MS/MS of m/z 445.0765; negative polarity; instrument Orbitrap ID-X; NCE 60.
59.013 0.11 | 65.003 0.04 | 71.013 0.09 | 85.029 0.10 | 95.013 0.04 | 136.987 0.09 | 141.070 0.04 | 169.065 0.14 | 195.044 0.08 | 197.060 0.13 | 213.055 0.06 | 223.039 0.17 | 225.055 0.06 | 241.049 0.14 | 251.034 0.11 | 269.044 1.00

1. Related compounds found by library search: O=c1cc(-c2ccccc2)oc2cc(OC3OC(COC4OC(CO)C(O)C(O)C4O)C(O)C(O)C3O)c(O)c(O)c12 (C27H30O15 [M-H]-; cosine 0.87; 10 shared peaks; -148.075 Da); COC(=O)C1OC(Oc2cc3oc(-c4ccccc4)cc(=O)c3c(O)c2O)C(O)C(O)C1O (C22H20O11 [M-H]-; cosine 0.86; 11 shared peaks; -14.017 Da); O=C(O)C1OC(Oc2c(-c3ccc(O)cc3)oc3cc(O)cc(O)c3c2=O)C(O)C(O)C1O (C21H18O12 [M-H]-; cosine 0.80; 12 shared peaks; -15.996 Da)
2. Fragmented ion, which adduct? [M-H]-
3. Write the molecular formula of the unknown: C21H18O11
4. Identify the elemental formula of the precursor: C21H17O11-
5. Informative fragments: 59.013 = acetate or sugar cross-ring ion
6. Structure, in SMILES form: O=C(O)C1OC(Oc2cc3oc(-c4ccccc4)cc(=O)c3c(O)c2O)C(O)C(O)C1O
7. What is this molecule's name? Baicalin
